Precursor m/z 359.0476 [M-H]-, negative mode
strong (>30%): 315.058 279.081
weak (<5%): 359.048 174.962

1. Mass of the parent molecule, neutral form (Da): 360.0547
2. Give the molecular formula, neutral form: C14H17ClN2O5S
3. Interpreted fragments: 315.058 C13H16ClN2O3S-, 279.081 C13H15N2O3S-
4. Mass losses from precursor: CO2 (carbon dioxide) to 315.058
5. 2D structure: O=C(O)c1ccc(S(=O)(=O)NCC(=O)N2CCCCC2)cc1Cl
6. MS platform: Bruker timsTOF Pro 2
7. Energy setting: 20 eV
8. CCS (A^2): 172.1
